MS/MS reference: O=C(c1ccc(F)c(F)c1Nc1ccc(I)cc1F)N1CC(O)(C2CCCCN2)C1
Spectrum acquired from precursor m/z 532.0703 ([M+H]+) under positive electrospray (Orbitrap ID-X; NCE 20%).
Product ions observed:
84.080;999 (C5H10N+),
249.040;536 (C13H6F3NO+),
140.107;374 (C8H14NO+),
122.096;170 (C8H12N+),
112.112;162 (C7H14N+),
532.072;96 (C21H22F3IN3O2+),
139.123;70 (C8H15N2+),
110.096;60 (C7H12N+),
157.133;58 (C8H17N2O+),
126.091;54 (C7H12NO+),
137.107;49 (C8H13N2+),
95.085;43 (C7H11+),
98.096;41 (C6H12N+),
514.060;30 (C21H20F3IN3O+),
139.099;26 (C8H13NO+),
83.073;25 (C5H9N+),
97.101;21 (C7H13+),
266.067;21
